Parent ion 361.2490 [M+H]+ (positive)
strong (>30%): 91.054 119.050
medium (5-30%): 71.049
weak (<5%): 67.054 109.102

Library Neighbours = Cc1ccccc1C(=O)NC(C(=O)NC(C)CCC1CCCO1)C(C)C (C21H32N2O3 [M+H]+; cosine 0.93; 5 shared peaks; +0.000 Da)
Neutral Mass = 360.2413
Formula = C21H32N2O3
Precursor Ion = C21H33N2O3+
Fragments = 119.050 C8H7O+, 109.102 C8H13+, 91.054 C7H7+, 71.049 C4H7O+, 67.054 C5H7+
Groups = amide; benzene ring
Smiles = C1(CCC(C)NC(=O)C(NC(=O)c2ccc(C)cc2)C(C)C)CCCO1
Instrument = Bruker timsTOF Pro 2
Collision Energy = 60 eV
Ccs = 192.7
